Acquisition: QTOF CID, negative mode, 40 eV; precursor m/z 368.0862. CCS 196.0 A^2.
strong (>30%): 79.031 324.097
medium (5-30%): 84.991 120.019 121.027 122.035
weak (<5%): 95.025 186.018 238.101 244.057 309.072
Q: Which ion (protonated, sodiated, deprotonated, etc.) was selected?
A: [M-H]-
Q: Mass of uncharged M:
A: 369.0936
Q: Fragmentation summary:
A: 324.097 C15H13F3N3O2-; 122.035 C5H4N3O-; 120.019 C5H2N3O-; 84.991 CF3O-
Q: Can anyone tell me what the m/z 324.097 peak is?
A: C15H13F3N3O2-
Q: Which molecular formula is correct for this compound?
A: C16H14F3N3O4
Q: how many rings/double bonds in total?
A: 10
Q: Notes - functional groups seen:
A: carboxylic acid; amide; benzene ring; trifluoromethyl
Q: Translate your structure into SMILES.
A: CC(C)(NC(=O)c1cnc(C(=O)O)cn1)c1ccc(OC(F)(F)F)cc1
